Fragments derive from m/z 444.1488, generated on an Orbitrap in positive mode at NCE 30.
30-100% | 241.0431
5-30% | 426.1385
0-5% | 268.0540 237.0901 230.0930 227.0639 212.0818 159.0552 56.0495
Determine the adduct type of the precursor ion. [M+H]+
MONOISOTOPIC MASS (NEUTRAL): 443.1416
What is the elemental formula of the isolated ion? C24H22N5O2S+
Assign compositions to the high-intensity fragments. 426.1385 C24H20N5OS+, 241.0431 C13H9N2OS+
Give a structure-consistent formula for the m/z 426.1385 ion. C24H20N5OS+
Identify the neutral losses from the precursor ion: H2O (water) to 426.1385
Formula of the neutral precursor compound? C24H21N5O2S
What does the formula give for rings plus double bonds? 17
What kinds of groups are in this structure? amide, benzene ring, thiophene, pyrazole
Top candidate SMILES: c1cccc(-n2nc(C)c3cc(C(=O)Nc4c(C)n(C)n(-c5ccccc5)c4=O)sc32)c1
